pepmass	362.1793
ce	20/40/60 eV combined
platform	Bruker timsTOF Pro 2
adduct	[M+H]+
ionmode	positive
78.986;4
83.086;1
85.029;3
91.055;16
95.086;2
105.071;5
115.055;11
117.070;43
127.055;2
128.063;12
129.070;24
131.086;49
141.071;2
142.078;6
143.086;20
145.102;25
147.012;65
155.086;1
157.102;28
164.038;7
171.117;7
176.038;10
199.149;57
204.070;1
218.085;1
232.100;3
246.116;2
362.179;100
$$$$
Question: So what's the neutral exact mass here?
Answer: 361.1712
Question: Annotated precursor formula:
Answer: C20H28NO3S+
Question: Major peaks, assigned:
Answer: 199.149 C15H19+, 157.102 C12H13+, 147.012 C5H7O3S+, 131.086 C10H11+, 117.070 C9H9+
Question: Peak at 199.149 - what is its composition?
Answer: C15H19+
Question: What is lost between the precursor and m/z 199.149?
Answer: C5H9NO3S
Question: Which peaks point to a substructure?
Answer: 91.055 = benzyl/tropylium
Question: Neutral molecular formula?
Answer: C20H27NO3S
Question: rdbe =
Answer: 8
Question: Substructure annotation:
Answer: amide, benzene ring, piperidine
Question: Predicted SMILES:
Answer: CS(=O)(=O)C1(C(=O)N2CCCC3(CCCCc4ccccc43)C2)CC1
